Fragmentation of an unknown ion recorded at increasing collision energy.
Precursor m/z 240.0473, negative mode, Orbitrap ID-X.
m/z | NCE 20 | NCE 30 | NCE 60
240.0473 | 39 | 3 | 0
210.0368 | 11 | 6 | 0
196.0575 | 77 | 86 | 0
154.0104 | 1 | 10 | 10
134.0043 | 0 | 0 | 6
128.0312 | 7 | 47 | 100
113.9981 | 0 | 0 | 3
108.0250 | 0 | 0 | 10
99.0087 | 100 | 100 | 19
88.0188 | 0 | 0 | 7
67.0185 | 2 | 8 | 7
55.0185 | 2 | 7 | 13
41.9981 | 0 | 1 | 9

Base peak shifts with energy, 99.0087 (C4H3O3-) first, then 128.0312 (C6H4F2N-) at the top of the ramp.
Which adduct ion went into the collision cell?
[M-H]-
Product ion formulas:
210.0368 C10H6F2NO2-, 196.0575 C10H8F2NO-, 128.0312 C6H4F2N-, 108.0250 C6H3FN-, 99.0087 C4H3O3-, 55.0185 C3H3O-
Give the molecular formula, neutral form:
C11H9F2NO3
Structure, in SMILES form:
O=C(O)C1CC(=O)N(c2cc(F)cc(F)c2)C1
